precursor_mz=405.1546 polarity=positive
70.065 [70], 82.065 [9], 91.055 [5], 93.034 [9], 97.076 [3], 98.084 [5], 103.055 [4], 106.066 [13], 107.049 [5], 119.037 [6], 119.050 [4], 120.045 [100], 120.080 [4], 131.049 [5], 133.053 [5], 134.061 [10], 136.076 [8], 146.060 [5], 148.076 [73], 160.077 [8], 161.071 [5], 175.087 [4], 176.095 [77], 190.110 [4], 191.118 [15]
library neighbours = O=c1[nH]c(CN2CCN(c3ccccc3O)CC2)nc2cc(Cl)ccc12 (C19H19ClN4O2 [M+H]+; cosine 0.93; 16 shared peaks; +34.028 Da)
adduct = [M+H]+
neutral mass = 404.1460
candidate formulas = C20H19F3N4O2 (+3.2 ppm), C17H25F5O3S (+7.1 ppm), C15H30FO7PS (+9.7 ppm); 154 CHNOPSFCl formulas within 10 ppm
formula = C20H19F3N4O2
fragments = 191.118 C11H15N2O+; 176.095 C10H12N2O+; 148.076 C9H10NO+; 134.061 C8H8NO+; 120.045 C7H6NO+; 106.066 C7H8N+; 93.034 C6H5O+; 70.065 C4H8N+
smiles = Oc1ccccc1N1CCN(Cc2nc(-c3cccc(C(F)(F)F)c3)no2)CC1
instrument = Bruker timsTOF Pro 2
collision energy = 60 eV
ccs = 195.4
